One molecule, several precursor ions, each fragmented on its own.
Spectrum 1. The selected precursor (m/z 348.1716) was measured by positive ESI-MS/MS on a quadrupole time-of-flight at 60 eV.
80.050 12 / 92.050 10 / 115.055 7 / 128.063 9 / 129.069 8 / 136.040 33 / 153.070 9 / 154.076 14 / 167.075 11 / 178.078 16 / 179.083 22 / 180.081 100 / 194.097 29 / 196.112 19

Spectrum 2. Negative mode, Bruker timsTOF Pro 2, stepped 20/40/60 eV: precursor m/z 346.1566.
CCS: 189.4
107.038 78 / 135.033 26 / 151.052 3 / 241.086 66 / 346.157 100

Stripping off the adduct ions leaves 347.1643 from 348.1716 as [M+H]+, 347.1639 from 346.1566 as [M-H]-.
FORMULA	C21H21N3O2
FRAGMENTS	from the [M+H]+ precursor, 196.112 C14H14N+, 194.097 C14H12N+, 180.081 C13H10N+, 179.083 C9H11N2O2+, 136.040 C7H6NO2+
NAME	6-methyl-N-[2-(4-methylphenyl)-1-(pyridin-3-yl)ethyl]-4-oxo-1,4-dihydropyridine-3-carboxamide
SMILES	Cc1ccc(CC(NC(=O)c2c[nH]c(C)cc2=O)c2cccnc2)cc1
